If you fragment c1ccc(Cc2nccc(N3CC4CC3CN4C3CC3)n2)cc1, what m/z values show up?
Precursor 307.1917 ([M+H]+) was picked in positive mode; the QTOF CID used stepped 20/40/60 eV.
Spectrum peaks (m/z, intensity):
m/z 80.050 intensité 6 C5H6N+
m/z 91.054 intensité 8 C7H7+
m/z 108.081 intensité 5 C7H10N+
m/z 122.097 intensité 5 C8H12N+
m/z 169.077 intensité 5 C11H9N2+
m/z 171.092 intensité 4 C11H11N2+
m/z 186.103 intensité 6 C11H12N3+
m/z 198.103 intensité 10 C12H12N3+
m/z 200.119 intensité 9 C12H14N3+
m/z 210.103 intensité 4 C13H12N3+
m/z 224.119 intensité 6 C14H14N3+
m/z 236.119 intensité 9 C15H14N3+
m/z 237.123 intensité 5
m/z 238.132 intensité 3 C15H16N3+
m/z 279.161 intensité 4 C17H19N4+
m/z 307.192 intensité 100 C19H23N4+
CCS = 179.9
